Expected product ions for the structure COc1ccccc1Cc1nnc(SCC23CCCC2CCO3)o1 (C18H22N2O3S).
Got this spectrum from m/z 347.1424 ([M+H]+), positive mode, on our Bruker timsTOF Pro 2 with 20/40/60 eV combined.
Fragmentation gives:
[223.054:1.000];[125.097:0.667];[347.143:0.465];[121.065:0.254];[91.055:0.237];[81.071:0.215];[79.055:0.199];[107.086:0.159];[95.086:0.157];[114.997:0.097];[97.102:0.072];[77.039:0.068];[109.065:0.064];[105.071:0.038];[93.071:0.033];[67.055:0.022]
CCS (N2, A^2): 183.7
